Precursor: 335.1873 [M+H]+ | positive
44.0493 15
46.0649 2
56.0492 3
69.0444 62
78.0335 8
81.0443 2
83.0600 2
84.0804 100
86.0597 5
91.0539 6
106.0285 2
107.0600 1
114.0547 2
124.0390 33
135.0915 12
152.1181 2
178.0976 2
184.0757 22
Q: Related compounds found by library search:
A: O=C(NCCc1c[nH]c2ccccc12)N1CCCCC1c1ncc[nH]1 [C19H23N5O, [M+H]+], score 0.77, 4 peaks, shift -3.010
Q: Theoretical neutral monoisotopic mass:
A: 334.1794
Q: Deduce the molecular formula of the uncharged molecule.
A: C20H22N4O
Q: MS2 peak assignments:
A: 44.0493 C2H6N+
Q: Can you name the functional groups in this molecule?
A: amide; benzene ring; piperidine; imidazole
Q: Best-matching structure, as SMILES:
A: O=C(c1ccc(Cc2ccccc2)[nH]1)N1CCCCC1c1ncc[nH]1
Q: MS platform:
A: Orbitrap ID-X
Q: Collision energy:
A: NCE 60%
